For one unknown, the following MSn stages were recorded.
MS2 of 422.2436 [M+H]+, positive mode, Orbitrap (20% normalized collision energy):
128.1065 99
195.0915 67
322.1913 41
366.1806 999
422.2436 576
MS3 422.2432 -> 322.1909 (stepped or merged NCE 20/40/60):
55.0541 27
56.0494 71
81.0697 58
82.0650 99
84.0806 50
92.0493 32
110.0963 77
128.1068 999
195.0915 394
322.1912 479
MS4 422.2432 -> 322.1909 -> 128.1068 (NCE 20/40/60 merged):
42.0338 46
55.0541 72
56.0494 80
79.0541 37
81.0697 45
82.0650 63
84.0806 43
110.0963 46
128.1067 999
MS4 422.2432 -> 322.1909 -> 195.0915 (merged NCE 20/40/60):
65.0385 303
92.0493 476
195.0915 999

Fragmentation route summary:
C25H32N3O3+ -(C5H8O2)-> C20H24N3O+ -(C13H10N2)-> C7H14NO+
C25H32N3O3+ -(C5H8O2)-> C20H24N3O+ -(C7H13NO)-> C13H11N2+
FORMULA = C25H31N3O3
SMILES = CC(C)(C)OC(=O)N1CCC(C(CO)n2c(-c3ccccc3)nc3ccccc32)CC1
